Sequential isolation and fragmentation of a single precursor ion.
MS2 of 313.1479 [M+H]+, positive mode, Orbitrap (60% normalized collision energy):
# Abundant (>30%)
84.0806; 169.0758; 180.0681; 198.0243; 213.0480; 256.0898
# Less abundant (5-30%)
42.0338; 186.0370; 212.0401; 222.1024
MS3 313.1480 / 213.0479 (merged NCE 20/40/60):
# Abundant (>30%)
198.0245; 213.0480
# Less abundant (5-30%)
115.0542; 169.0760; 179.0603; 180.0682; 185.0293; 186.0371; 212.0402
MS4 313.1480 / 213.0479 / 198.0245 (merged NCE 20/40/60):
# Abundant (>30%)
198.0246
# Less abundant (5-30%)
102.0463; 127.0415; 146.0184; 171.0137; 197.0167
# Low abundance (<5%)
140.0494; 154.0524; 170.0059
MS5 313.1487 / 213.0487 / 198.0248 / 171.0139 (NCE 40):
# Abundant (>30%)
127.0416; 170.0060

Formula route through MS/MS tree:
C17H21N4S+, minus C5H12N2 gives C12H9N2S+, minus CH3 gives C11H6N2S+, minus CHN gives C10H5NS+
- Molecular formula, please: C17H20N4S
- Classification: Organoheterocyclic compounds > Benzodiazepines
- Exam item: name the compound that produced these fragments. olanzapine
- Please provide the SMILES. Cc1cc2c(s1)Nc1ccccc1N=C2N1CCN(C)CC1
